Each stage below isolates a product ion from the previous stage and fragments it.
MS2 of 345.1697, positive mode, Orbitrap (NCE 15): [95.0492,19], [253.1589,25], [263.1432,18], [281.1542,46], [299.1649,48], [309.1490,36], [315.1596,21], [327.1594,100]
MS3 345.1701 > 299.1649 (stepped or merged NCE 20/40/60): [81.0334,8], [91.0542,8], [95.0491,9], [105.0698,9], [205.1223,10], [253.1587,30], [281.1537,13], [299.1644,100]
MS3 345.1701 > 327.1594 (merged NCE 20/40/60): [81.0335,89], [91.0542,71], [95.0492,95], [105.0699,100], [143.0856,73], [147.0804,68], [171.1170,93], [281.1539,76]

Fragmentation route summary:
C20H25O5+ -(CH2O2)-> C19H23O3+
C20H25O5+ -(H2O)-> C20H23O4+
Note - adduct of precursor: [M+H-H2O]+
Q: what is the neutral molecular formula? C20H26O6
Is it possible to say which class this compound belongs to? Prenol lipids / Terpene lactones
NP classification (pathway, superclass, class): Terpenoids / Diterpenoids
Give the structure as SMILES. CC1CC(O)C2(CO)C(CO)=CCCC2C12CC(c1ccoc1)OC2=O
Note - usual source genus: Teucrium
